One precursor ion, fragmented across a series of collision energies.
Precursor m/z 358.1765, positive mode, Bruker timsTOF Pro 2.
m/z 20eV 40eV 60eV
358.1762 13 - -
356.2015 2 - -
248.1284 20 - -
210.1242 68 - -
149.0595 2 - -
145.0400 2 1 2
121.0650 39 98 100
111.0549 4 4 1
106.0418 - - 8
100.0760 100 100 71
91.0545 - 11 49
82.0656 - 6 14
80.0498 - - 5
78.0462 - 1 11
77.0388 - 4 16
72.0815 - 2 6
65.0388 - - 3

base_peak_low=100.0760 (C5H10NO+); base_peak_high=121.0650 (C8H9O+)
Question: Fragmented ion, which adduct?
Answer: [M+H]+
Question: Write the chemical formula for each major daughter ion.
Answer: 248.1284 C14H18NO3+; 210.1242 C10H16N3O2+; 121.0650 C8H9O+; 100.0760 C5H10NO+; 91.0545 C7H7+; 82.0656 C5H8N+; 78.0462 C6H6+; 77.0388 C6H5+
Question: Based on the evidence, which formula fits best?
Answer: C19H23N3O4
Question: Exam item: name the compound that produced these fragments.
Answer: 1-[(2R,3S)-3-(3-cyclopropyl-1,2,4-oxadiazol-5-yl)-2-methylmorpholin-4-yl]-2-(3-methoxyphenyl)ethan-1-one
Question: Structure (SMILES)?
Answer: COc1cccc(CC(=O)N2CCOC(C)C2c2nc(C3CC3)no2)c1
